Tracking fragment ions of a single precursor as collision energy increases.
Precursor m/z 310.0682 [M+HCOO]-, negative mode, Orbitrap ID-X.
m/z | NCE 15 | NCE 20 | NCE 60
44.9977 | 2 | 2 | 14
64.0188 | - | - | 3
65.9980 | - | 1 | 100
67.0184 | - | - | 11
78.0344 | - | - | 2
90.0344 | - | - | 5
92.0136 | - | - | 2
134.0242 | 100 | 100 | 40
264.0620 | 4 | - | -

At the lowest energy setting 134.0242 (C7H4NO2-) is the base peak; at the highest, 65.9980 (C3NO-) is.
1. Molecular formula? C11H11N3O5
2. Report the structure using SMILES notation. NC(=O)C(O)CNC(=O)c1cc(-c2ccco2)on1
